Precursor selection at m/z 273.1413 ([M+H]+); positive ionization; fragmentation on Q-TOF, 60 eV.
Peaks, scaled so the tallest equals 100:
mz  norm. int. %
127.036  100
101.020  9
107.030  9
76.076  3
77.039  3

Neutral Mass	272.1336
Precursor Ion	C13H19F2N2O2+
Fragments	127.036 C7H5F2+; 76.076 C3H10NO+
Formula	C13H18F2N2O2
Rdbe	5
Groups	alcohol; urea; benzene ring; aryl fluoride
Smiles	Fc1cc(C(C)CNC(=O)NC(C)CO)ccc1F
Name	1-[2-(3,4-difluorophenyl)propyl]-3-(1-hydroxypropan-2-yl)urea
